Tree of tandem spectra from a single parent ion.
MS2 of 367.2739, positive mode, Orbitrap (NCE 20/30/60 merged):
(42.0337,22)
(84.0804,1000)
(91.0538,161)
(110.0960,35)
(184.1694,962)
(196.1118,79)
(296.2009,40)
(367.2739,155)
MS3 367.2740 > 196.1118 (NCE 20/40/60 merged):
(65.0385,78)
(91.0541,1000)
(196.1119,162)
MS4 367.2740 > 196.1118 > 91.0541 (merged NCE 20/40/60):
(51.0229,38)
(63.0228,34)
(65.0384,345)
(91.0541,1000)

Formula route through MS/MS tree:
C24H35N2O+ -(C10H21NO)-> C14H14N+ -(C7H7N)-> C7H7+
Adduct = [M+H]+
Formula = C24H34N2O
Name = bepridil
Smiles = CC(C)COCC(CN(Cc1ccccc1)c1ccccc1)N1CCCC1
